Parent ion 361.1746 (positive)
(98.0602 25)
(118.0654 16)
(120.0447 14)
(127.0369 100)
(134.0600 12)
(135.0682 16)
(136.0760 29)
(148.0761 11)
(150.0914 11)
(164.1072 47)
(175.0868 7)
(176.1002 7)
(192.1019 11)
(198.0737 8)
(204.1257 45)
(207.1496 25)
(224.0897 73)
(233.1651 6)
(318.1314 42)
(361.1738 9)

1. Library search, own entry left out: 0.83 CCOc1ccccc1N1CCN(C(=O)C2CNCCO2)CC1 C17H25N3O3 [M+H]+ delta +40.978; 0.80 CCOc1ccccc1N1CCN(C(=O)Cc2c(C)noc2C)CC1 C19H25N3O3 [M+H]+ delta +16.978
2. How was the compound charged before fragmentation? [M+H]+
3. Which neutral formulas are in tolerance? C17H23F3N2O3 (+3.5 ppm), C21H26FO2P (+5.2 ppm), C12H24N8O3S (-5.2 ppm), C10H29ClN8S2 (+7.8 ppm), C14H25ClF4N4 (-8.5 ppm); 68 CHNOPSFCl formulas within 10 ppm
4. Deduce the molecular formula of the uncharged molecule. C17H23F3N2O3
5. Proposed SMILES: CCOc1ccccc1N1CCN(C(=O)C(C)OCC(F)(F)F)CC1
6. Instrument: Bruker timsTOF Pro 2
7. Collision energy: 40 eV
8. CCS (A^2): 179.2
